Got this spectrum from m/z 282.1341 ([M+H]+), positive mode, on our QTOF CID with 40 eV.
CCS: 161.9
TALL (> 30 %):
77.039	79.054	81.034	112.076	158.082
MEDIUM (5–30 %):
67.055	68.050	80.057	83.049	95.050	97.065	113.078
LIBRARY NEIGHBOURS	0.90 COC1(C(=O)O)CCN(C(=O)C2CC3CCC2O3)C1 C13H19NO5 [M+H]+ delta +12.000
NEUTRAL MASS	281.1263
FORMULA	C14H19NO5
FRAGMENTS	158.082 C7H12NO3+; 112.076 C6H10NO+; 81.034 C5H5O+; 79.054 C6H7+; 77.039 C6H5+
SMILES	O=C(C1CC2CCC1O2)N1CC2CCOC2(C(=O)O)C1
